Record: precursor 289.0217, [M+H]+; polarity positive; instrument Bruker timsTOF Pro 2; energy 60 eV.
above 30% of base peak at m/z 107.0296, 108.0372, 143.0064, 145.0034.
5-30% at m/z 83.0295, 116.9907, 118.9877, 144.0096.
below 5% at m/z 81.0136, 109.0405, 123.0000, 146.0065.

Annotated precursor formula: C11H11ClFN2O2S+. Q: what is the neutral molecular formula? C11H10ClFN2O2S. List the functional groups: benzene ring, imidazole, aryl fluoride, aryl chloride. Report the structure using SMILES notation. CS(=O)(=O)c1nccn1Cc1ccc(F)cc1Cl.
